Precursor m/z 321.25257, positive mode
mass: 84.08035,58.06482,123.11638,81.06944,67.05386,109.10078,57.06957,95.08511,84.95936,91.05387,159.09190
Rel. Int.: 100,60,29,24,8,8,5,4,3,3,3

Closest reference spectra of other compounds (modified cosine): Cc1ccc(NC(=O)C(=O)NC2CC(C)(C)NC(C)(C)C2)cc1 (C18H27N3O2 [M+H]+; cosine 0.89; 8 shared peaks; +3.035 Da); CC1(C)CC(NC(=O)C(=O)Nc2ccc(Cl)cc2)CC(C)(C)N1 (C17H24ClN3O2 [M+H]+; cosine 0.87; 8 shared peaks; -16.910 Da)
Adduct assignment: [M+H]+
Formula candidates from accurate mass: C14H33ClN6 (-0.7 ppm), C19H32N2O2 (-3.4 ppm), C17H31F3N2 (+4.2 ppm), C15H28N8 (+5.0 ppm); 5 CHNOPSFCl formulas within 5 ppm
Which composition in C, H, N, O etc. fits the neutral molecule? C19H32N2O2
Canonical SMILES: CC1(C)CC(NC(=O)C2CC3CCCC(C2)C3=O)CC(C)(C)N1
Instrument: Orbitrap ID-X
Energy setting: 60% (normalized)
